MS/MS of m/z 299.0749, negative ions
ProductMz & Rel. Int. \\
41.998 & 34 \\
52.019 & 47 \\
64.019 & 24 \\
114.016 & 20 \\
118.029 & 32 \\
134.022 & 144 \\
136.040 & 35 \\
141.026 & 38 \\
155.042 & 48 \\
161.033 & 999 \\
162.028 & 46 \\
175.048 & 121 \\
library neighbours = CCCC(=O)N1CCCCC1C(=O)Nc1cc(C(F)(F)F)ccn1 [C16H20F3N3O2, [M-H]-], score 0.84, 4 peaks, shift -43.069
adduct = [M-H]-
formula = C12H11F3N4O2
diagnostic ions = 41.998 = cyanate
groups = amide; nitrile; pyridine; trifluoromethyl
smiles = C(F)(F)(F)c1ccnc(NC(=O)C(=O)N(C)CCC#N)c1
instrument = Orbitrap ID-X
collision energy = NCE 60%
